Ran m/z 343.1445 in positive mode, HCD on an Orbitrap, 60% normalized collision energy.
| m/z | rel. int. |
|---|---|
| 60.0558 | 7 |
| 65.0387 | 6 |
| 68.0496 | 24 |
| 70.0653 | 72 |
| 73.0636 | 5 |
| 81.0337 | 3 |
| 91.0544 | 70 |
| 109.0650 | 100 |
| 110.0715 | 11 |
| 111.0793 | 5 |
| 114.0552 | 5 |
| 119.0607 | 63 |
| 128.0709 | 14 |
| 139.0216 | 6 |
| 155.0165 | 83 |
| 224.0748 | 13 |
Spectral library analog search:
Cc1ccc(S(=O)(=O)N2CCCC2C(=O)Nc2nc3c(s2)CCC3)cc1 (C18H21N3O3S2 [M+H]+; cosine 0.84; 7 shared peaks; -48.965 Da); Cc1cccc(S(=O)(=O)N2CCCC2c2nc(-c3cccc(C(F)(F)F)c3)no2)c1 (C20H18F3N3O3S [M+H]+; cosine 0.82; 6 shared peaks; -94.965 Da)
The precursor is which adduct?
[M+H]+
Formulas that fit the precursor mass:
C14H19F5N2O2 (+1.6 ppm), C14H22N4O4S (+3.1 ppm), C10H22N4O9 (-4.3 ppm); 36 CHNOPSFCl formulas within 5 ppm
Identify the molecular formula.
C14H22N4O4S
Key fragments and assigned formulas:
155.0165 C7H7O2S+; 91.0544 C7H7+; 70.0653 C4H8N+
What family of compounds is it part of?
Organic acids and derivatives > Carboxylic acids and derivatives > Amino acids, peptides, and analogues
SMILES:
c1(C)ccc(S(=O)(=O)NC(CCCN=C(N)N)C(=O)OC)cc1
Putative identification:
Tame
